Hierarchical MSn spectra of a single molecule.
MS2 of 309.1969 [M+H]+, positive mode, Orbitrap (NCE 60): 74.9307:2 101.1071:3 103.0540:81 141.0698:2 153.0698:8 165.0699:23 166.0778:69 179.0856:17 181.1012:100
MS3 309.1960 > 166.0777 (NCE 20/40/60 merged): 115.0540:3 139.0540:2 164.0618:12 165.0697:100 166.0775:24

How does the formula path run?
C20H25N2O+ -(C7H15N2O)-> C13H10+
{"formula": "C20H24N2O", "smiles": "CN1CCN(C(=O)C(C)(c2ccccc2)c2ccccc2)CC1", "name": "1-(2,2-diphenylpropanoyl)-4-methylpiperazine"}
